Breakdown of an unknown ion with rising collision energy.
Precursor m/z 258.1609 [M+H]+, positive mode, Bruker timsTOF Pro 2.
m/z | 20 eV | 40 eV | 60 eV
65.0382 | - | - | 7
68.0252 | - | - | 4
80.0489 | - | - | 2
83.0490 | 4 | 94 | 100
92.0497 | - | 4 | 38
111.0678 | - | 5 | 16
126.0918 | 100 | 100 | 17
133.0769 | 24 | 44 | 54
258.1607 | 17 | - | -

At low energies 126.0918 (C7H12NO+) dominates the spectrum; 83.0490 (C5H7O+) does so at high energies.
Q: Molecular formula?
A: C15H19N3O
Q: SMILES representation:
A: Cc1nc2ccccc2n1CCNC(=O)C1CC1C
